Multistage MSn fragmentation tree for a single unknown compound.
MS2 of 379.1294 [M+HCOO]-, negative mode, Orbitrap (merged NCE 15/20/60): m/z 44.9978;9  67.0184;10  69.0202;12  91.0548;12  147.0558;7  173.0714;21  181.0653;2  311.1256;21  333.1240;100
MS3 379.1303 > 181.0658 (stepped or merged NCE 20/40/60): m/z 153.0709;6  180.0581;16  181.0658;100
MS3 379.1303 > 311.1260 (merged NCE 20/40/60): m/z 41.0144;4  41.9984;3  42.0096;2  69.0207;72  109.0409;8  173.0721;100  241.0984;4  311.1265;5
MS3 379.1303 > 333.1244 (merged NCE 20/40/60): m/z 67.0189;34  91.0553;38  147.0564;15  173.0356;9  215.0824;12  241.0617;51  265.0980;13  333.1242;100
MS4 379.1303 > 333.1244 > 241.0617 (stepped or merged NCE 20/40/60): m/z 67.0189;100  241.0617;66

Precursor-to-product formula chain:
C21H19N2O5- -(CH2O2)-> C20H17N2O3- -(C7H8)-> C13H9N2O3-
{"formula": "C20H18N2O3", "smiles": "Cc1ccc(NC(=O)c2ccco2)cc1NC(=O)Cc1ccccc1"}
